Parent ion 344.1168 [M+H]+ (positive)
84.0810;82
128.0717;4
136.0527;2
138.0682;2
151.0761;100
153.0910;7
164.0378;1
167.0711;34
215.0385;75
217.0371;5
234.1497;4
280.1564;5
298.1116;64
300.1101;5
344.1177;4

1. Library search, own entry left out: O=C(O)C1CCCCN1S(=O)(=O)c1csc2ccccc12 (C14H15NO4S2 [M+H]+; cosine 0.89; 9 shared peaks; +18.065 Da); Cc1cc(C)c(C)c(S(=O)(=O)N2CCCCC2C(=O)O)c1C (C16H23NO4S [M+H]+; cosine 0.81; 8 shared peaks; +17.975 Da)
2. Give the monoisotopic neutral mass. 343.1090
3. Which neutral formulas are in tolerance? C13H21ClF3N3S (-0.5 ppm), C15H21NO6S (+1.6 ppm), C12H23Cl2N3O4 (+8.6 ppm); 68 CHNOPSFCl formulas within 10 ppm
4. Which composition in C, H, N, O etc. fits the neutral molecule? C15H21NO6S
5. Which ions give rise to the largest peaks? 215.0385 C9H11O4S+; 151.0761 C9H11O2+; 84.0810 C5H10N+
6. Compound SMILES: COc1cc(C)c(S(=O)(=O)N2CCCCC2C(=O)O)cc1OC
7. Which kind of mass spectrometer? Bruker timsTOF Pro 2
8. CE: 20 eV
9. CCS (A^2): 173.2
